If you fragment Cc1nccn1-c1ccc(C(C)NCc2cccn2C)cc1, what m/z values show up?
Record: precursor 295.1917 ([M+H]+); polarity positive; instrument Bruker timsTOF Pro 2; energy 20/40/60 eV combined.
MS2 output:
# Large, 30-100%
295.1923 [C18H23N4+], 186.1039 [C11H12N3+]
# Medium, 5-30%
185.1079 [C12H13N2+], 118.0654 [C8H8N+], 158.0844 [C10H10N2+], 91.0544 [C7H7+], 200.1186 [C12H14N3+], 117.0578 [C8H7N+]
# Small, 0-5%
157.0764 [C10H9N2+], 144.0810, 95.0608 [C5H7N2+]
Ion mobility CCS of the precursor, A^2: 171.8
